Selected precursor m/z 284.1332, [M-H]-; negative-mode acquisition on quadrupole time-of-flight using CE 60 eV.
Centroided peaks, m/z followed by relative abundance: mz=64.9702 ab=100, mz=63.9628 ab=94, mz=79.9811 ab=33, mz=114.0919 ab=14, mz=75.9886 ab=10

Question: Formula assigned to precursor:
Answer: C14H22NO3S-
Question: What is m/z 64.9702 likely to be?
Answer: HO2S-
Question: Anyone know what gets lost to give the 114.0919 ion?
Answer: C8H10O2S
Question: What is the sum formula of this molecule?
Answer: C14H23NO3S
Question: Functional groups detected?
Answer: alcohol; sulfonamide; benzene ring
Question: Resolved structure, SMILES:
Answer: CC(C)(C)C(O)CNS(=O)(=O)CCc1ccccc1
